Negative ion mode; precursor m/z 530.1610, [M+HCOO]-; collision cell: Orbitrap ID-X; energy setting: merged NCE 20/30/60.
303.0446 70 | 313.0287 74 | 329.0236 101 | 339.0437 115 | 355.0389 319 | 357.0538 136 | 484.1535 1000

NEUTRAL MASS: 485.1630
FORMULA: C24H25ClFN5O3
NEUTRAL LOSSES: CH2O2 (formic acid from the adduct) to 484.1535
SMILES: C=CC(=O)Nc1cc2c(Nc3ccc(F)c(Cl)c3)ncnc2cc1OCCCN1CCOCC1
NAME: Canertinib
